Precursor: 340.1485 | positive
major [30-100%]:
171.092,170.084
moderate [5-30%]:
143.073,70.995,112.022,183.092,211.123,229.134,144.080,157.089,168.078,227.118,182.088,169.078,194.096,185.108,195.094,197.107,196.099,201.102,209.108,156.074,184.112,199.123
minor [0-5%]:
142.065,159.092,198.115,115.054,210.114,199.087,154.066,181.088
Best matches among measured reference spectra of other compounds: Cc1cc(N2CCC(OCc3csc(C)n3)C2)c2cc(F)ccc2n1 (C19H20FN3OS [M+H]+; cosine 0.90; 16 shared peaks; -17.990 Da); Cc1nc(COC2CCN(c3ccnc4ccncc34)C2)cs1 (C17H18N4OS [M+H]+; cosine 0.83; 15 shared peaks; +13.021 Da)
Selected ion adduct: [M+H]+
Formulas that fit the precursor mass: C19H21N3OS (+2.0 ppm), C9H19F2N9OS (+3.2 ppm), C24H18FN (-3.3 ppm), C14H27FNO3PS (-6.2 ppm), C9H16F3N9O2 (+9.8 ppm); 49 CHNOPSFCl formulas within 10 ppm
Neutral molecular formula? C19H21N3OS
Ring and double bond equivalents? 11
Structure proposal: Cc1cc(N2CCC(OCc3csc(C)n3)C2)c2ccccc2n1
Library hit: 2-methyl-4-{3-[(2-methyl-1,3-thiazol-4-yl)methoxy]pyrrolidin-1-yl}quinoline
MS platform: Bruker timsTOF Pro 2
Which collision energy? 60 eV
CCS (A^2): 180.8
